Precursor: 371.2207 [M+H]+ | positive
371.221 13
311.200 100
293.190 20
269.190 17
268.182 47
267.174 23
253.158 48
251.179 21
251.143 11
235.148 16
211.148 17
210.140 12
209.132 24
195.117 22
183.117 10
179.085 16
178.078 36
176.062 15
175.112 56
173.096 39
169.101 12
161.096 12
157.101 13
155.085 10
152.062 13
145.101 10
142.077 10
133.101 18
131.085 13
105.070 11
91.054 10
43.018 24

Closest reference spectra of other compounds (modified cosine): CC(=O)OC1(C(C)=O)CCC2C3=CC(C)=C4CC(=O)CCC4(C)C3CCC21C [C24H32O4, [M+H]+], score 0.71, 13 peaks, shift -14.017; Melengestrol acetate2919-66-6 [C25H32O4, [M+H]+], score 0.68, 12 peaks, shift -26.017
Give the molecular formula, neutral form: C23H30O4
Compound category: Lipids and lipid-like molecules > Steroids and steroid derivatives > Pregnane steroids
Groups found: ester, ketone, steroid-type tetracycle
Annotation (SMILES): CC(=O)OC1(C(C)=O)CCC2C3C=C(C)C4=CC(=O)CCC4C3CCC21C
What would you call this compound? Nomegestrol acetate
MS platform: Orbitrap ID-X, MSn scans merged into one pseudo-MS2
Which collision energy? merged NCE 20/30/40/60
